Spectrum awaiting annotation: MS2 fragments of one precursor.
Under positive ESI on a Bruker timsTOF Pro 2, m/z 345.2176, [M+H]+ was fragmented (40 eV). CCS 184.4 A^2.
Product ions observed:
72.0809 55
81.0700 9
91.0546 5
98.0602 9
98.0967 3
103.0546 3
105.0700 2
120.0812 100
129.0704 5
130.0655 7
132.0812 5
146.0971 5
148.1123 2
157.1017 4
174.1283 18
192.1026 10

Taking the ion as [M+H]+, the neutral mass is 345.2176 - 1.0073 = 344.2103 Da.
For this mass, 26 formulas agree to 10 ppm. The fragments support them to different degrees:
C20H28N2O3 +1.0 ppm, 100%
C14H29N6O2P +4.0 ppm, 93%
C13H25FN8O2 +5.4 ppm, 93%
C16H24N8O +8.8 ppm, 96%
Preferred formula C20H28N2O3 -- +1.0 ppm, RDBE 8, strongest fragment support.
Fragment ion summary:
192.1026 C11H14NO2+, loss of C9H15NO
174.1283 C12H16N+, loss of C8H13NO3
130.0655 C9H8N+, loss of C11H21NO3
120.0812 C8H10N+, loss of C12H19NO3; phenylalanine immonium
98.0602 C5H8NO+, loss of C15H21NO2
81.0700 C6H9+, loss of C14H20N2O3
72.0809 C4H10N+, loss of C16H19NO3
Our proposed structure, CC(OCC1CC1)C(=O)NC(Cc1ccccc1)C(=O)N1CCCC1, matches the formula C20H28N2O3.
